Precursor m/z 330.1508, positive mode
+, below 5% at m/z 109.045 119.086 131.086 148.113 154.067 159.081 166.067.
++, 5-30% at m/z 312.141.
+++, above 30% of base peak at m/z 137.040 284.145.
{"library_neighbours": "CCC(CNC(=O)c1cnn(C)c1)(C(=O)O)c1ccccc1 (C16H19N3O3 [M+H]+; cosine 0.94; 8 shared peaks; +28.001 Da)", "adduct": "[M+H]+", "formula": "C19H20FNO3", "neutral_losses": "H2O (water) to 312.141, CH2O2 (formic acid (or H2O + CO)) to 284.145", "smiles": "C(CC)(CNC(=O)c1cccc(F)c1C)(C(=O)O)c1ccccc1", "instrument": "Bruker timsTOF Pro 2", "collision_energy": "20 eV", "ccs": "173.4"}
